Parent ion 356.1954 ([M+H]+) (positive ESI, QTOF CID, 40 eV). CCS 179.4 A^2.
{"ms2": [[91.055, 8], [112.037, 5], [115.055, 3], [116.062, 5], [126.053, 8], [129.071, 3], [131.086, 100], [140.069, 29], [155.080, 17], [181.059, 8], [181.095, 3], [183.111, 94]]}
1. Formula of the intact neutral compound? C18H24F3N3O
2. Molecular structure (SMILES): O=C(NCc1ccc2c(c1)CCC2)N1CCCN(CC(F)(F)F)CC1
